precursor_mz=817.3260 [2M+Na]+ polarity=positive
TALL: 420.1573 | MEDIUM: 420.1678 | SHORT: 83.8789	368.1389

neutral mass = 397.1685
formula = C19H23N7OS
fragments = 420.1573 C19H23N7NaOS+
instrument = Bruker timsTOF Pro 2
collision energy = 40 eV
ccs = 281.8
